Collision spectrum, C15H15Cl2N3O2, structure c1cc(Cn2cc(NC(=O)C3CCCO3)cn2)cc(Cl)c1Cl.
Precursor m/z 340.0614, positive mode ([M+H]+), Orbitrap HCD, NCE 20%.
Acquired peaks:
158.976/1.00 C7H5Cl2+
340.061/0.66 C15H16Cl2N3O2+
242.025/0.60 C10H10Cl2N3+
71.049/0.48 C4H7O+
